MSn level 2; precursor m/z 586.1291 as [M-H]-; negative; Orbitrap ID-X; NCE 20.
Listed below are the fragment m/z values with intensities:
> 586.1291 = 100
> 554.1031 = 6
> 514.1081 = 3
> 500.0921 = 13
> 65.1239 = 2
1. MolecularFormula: C32H27Cl2N3O4
2. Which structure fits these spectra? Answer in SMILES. c1c(-c2cc(Cl)cc(Cl)c2)nn(C(C)c2ccc(C(=O)NCCC(=O)O)cc2)c1-c1ccc2cc(OC)ccc2c1
